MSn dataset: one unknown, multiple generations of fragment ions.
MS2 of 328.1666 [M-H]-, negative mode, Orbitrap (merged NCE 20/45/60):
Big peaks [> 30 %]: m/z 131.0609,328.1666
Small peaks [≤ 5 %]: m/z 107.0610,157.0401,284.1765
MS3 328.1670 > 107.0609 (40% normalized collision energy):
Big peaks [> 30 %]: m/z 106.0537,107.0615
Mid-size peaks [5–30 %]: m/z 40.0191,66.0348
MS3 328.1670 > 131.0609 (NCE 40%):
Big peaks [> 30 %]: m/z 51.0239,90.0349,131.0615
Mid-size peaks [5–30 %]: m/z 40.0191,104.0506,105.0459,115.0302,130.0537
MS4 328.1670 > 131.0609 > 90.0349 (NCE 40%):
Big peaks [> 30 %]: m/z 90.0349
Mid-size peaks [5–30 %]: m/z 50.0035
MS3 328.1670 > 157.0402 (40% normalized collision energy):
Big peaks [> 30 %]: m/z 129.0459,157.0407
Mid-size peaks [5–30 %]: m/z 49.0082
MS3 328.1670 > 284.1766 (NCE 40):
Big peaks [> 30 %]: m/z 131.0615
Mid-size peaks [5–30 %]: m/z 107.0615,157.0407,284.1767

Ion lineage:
C18H22N3O3- -(C10H15NO3)-> C8H7N2- -(C2H3N)-> C6H4N-
C18H22N3O3- -(C9H17NO2)-> C9H5N2O-
C18H22N3O3- -(CO2)-> C17H22N3O-
State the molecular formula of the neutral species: C18H23N3O3. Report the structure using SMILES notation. Cc1cccc2nc(C(=O)N3CCCC(C(C)(C)C(=O)O)C3)cn12. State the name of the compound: 2-methyl-2-(1-{5-methylimidazo[1,2-a]pyridine-2-carbonyl}piperidin-3-yl)propanoic acid.
